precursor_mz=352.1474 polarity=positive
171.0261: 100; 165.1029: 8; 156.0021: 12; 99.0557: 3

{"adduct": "[M+H]+", "neutral_mass": "351.1394", "formula": "C17H19F2N3O3", "groups": "amide; methoxy; benzene ring; aryl fluoride", "smiles": "COc1c(F)ccc(F)c1C(=O)NC1CCC(Cc2nnc(C)o2)C1", "instrument": "Bruker timsTOF Pro 2", "collision_energy": "40 eV", "ccs": "172.8"}
